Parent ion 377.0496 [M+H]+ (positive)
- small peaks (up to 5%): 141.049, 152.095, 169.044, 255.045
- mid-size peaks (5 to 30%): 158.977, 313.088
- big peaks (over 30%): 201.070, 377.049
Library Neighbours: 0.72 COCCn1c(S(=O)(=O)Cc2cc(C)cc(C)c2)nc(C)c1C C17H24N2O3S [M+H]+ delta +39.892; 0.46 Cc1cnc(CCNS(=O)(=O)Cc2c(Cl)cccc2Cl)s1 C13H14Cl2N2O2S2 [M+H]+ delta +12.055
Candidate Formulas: C13H12Cl2F2N6O (+1.5 ppm), C15H18Cl2N2O3S (+2.1 ppm), C14H17Cl2F3O4 (-8.7 ppm); 196 CHNOPSFCl formulas within 10 ppm
Formula: C15H18Cl2N2O3S
Fragments: 201.070 C8H13N2O2S+
Groups: sulfone, methoxy, benzene ring, imidazole, aryl chloride
Smiles: COCCn1c(S(=O)(=O)Cc2c(Cl)cccc2Cl)nc(C)c1C
Name: 2-[(2,6-dichlorophenyl)methanesulfonyl]-1-(2-methoxyethyl)-4,5-dimethyl-1H-imidazole
Instrument: Bruker timsTOF Pro 2
Collision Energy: 20 eV
Ccs: 174.2
